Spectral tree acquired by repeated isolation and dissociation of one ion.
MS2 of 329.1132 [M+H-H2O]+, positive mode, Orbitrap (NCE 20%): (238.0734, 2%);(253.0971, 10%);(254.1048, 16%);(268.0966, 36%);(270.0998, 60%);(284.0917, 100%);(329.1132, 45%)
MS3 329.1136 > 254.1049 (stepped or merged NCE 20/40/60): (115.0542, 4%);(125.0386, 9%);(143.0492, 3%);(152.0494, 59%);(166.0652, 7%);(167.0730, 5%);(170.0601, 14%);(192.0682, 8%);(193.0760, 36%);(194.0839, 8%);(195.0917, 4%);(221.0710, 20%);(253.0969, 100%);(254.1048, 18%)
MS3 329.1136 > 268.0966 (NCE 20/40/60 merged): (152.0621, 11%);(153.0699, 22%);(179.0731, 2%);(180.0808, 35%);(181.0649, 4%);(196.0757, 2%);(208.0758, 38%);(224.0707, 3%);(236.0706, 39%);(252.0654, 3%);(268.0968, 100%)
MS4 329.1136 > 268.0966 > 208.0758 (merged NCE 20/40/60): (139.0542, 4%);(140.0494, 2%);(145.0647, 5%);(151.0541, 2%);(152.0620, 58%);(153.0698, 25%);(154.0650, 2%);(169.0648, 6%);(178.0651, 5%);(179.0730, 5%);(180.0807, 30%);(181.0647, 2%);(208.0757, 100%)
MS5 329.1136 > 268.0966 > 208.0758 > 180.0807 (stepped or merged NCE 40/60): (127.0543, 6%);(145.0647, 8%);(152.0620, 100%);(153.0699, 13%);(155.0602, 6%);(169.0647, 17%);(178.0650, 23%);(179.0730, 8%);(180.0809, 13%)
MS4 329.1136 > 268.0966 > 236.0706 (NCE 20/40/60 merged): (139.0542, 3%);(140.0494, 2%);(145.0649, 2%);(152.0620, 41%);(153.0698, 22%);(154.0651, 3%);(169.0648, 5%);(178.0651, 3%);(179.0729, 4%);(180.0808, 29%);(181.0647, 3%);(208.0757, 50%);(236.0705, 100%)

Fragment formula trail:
C17H17N2O5+ -(C2H3O3)-> C15H14N2O2+
C17H17N2O5+ -(CH3NO2)-> C16H14NO3+ -(C2H4O2)-> C14H10NO+ -(CO)-> C13H10N+
C17H17N2O5+ -(CH3NO2)-> C16H14NO3+ -(CH4O)-> C15H10NO2+
So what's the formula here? C17H18N2O6
Which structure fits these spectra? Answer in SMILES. COC(=O)C1=C(C)NC(C)=C(C(=O)OC)C1c1ccccc1[N+](=O)[O-]
What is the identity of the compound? nifedipine
